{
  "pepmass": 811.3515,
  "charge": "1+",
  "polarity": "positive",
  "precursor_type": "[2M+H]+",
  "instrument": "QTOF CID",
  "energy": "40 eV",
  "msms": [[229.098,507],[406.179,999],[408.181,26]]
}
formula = C20H27N3O4S
fragments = 406.179 C20H28N3O4S+; 229.098 C13H13N2O2+
rdbe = 9
smiles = CS(=O)(=O)C1CCCN(C(=O)c2ccc3c(c2)[nH]c(=O)n3C2CCCC2)CC1
name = 1-cyclopentyl-5-(4-methanesulfonylazepane-1-carbonyl)-2,3-dihydro-1H-1,3-benzodiazol-2-one
